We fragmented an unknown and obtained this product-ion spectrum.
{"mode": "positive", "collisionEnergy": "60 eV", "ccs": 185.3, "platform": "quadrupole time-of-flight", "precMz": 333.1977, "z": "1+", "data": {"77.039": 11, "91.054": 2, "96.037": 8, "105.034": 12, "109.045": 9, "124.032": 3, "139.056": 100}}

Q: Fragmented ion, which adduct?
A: [M+H-NH3]+
Q: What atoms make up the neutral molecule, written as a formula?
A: C19H28FN3O2
Q: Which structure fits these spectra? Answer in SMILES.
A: COc1ccc(CN2CCN(C(=O)C3CCCC(N)C3)CC2)cc1F
